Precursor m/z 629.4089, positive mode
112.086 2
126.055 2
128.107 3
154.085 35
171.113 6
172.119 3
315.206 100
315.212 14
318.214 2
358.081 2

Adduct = [2M+H]+
Neutral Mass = 314.1994
Formula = C19H26N2O2
Fragments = 315.206 C19H27N2O2+, 172.119 C8H16N2O2+, 171.113 C8H15N2O2+, 154.085 C8H12NO2+, 128.107 C7H14NO+
Groups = urea, benzene ring, pyrrolidine
Smiles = c1ccc(C)c(C2(CNC(=O)N3CCC4(CCOC4)C3)CC2)c1
Instrument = Bruker timsTOF Pro 2
Collision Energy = 40 eV
Ccs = 255.3
